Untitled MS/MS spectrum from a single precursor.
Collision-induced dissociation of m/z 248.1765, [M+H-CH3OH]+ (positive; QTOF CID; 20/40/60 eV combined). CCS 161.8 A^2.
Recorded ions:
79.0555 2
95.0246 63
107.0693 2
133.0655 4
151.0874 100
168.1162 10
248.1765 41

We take [M+H-CH3OH]+, so the intact neutral weighs 248.1765 + 31.0189 = 279.1954 Da.
8 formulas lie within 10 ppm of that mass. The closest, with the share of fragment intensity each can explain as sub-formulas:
C15H25N3O2 +2.7 ppm, 93%
C13H30NO3P -3.2 ppm, 96%
C14H30ClNO2 -3.8 ppm, 90%
C8H22FN9O +8.3 ppm, 59%
Fragment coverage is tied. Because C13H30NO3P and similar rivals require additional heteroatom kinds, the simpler C15H25N3O2 is chosen (+2.7 ppm; RDBE 5).
Sub-formulas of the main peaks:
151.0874 C8H11N2O+, loss of C6H11N
95.0246 C4H3N2O+, loss of C10H19N
Pieces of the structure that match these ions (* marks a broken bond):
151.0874 *C(=O)c1cnn(CC(C)C)c1
95.0246 *C(=O)c1cnn(*)c1
Best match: N-[1-(1-methoxycyclobutyl)ethyl]-1-(2-methylpropyl)-1H-pyrazole-4-carboxamide (C15H25N3O2), SMILES COC1(C(C)NC(=O)c2cnn(CC(C)C)c2)CCC1
Stereochemical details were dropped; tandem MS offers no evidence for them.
